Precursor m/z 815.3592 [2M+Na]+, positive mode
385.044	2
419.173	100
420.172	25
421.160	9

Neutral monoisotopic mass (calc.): 396.1831. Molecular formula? C18H28N4O4S. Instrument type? Bruker timsTOF Pro 2. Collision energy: 60 eV. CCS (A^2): 274.2.
